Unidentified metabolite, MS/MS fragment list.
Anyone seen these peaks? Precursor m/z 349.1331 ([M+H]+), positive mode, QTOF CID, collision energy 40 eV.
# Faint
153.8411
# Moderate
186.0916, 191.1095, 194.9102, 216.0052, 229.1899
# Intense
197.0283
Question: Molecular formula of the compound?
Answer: C16H20N4O3S
Question: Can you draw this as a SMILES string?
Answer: O=S(=O)(c1ccc2c(c1)CCCO2)N1CCCC(n2ccnn2)C1
